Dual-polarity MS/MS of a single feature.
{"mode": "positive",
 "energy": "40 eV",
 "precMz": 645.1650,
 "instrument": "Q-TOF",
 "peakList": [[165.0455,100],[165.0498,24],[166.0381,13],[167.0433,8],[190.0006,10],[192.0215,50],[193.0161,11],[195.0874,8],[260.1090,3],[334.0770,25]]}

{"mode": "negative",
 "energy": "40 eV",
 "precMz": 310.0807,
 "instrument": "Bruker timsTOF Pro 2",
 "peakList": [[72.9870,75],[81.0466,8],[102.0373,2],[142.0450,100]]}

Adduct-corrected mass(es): 311.0879 from 645.1650 as [2M+Na]+, 311.0880 from 310.0807 as [M-H]-.
1. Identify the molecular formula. C12H17N5OS2
2. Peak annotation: from the [2M+Na]+ precursor, 193.0161 C5H6N4NaOS+, 165.0455 C6H10N2NaS+
3. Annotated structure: O=C(NCc1nc(C)c(C)s1)Nc1nnc(CCC)s1
